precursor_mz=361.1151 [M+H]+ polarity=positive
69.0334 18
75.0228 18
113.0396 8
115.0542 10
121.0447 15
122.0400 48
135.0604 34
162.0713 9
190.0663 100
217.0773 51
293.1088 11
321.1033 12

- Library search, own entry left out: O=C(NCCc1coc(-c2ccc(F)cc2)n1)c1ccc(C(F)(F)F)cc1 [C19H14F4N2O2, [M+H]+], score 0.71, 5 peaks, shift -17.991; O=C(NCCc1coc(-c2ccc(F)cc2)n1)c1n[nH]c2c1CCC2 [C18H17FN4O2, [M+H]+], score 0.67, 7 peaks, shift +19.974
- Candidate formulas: C11H19F3N4O4S (-0.2 ppm), C19H15F3N2O2 (-2.1 ppm), C14H24ClF2O4P (+2.6 ppm), C20H19F2O2P (-3.5 ppm), C13H20ClF3N2O4 (+4.0 ppm); 55 CHNOPSFCl formulas within 5 ppm
- Assigned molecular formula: C19H15F3N2O2
- functional_groups: amide, benzene ring, aryl fluoride
- 2D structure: O=C(NCCc1coc(-c2ccc(F)cc2)n1)C(F)(F)c1ccccc1
- Instrument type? Orbitrap ID-X, MSn scans merged into one pseudo-MS2
- Energy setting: NCE 20/30/40/60 merged
